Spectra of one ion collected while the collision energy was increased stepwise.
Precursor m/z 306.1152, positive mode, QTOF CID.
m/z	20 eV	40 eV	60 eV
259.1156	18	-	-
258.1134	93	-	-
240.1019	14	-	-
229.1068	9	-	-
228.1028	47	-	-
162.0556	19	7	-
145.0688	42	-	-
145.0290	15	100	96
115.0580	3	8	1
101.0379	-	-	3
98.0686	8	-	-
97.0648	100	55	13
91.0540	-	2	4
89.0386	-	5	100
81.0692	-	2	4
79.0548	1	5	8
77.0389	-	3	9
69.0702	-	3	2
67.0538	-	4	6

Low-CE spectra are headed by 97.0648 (C6H9O+); high-CE spectra are headed by 89.0386 (C7H5+).
- Ion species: [M+H]+
- Which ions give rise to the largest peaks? 258.1134 C15H16NO3+, 240.1019 C15H14NO2+, 228.1028 C14H14NO2+, 162.0556 C9H8NO2+, 145.0688 C7H13OS+, 145.0290 C9H5O2+, 97.0648 C6H9O+, 89.0386 C7H5+
- MolecularFormula: C16H19NO3S
- Deduced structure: CSC1(CNC(=O)c2cc3ccccc3o2)CCOCC1
